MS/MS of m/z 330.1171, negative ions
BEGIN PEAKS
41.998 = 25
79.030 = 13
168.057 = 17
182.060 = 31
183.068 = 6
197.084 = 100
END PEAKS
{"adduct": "[M-H]-", "formula": "C16H15F2N5O", "smiles": "Cn1nc(-c2ccccc2)c2c(NC(=O)C3CC3C(F)F)[nH]nc21", "instrument": "Orbitrap ID-X", "collision_energy": "45% (normalized)"}
